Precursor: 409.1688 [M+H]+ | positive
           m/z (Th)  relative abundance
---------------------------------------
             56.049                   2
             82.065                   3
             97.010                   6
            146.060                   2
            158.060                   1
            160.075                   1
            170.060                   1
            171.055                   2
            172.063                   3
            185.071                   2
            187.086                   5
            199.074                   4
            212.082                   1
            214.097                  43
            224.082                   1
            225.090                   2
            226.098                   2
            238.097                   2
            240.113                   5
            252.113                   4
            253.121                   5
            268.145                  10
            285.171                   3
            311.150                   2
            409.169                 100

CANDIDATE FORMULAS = C22H24N4O2S (-1.2 ppm), C11H29FN6O5S2 (-2.4 ppm), C16H29ClF4N2OS (-2.5 ppm), C13H24F4N4O6 (-4.1 ppm); 74 CHNOPSFCl formulas within 5 ppm
FORMULA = C22H24N4O2S
FRAGMENTS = 268.145 C16H18N3O+; 214.097 C12H12N3O+; 97.010 C5H5S+
SMILES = COc1ccccc1-c1ccc(N2CCC(NC(=O)Cc3ccsc3)CC2)nn1
INSTRUMENT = Orbitrap ID-X
COLLISION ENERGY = merged NCE 20/60
